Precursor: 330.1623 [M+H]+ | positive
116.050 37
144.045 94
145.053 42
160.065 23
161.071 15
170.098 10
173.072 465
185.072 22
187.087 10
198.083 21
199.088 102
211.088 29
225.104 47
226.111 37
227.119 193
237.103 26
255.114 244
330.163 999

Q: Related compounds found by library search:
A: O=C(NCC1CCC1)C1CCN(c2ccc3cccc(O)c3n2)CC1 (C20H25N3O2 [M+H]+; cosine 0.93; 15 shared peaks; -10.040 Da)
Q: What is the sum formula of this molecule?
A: C18H20FN3O2
Q: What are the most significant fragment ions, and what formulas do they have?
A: 255.114 C15H15N2O2+; 226.111 C14H14N2O+; 145.053 C9H7NO+
Q: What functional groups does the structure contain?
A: amide; phenol; benzene ring; pyridine; piperidine
Q: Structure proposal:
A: O=C(C1CCN(c2ccc3cccc(O)c3n2)CC1)N1CC(F)C1
Q: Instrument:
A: Bruker timsTOF Pro 2
Q: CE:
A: 20/40/60 eV combined
Q: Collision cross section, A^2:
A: 178.2
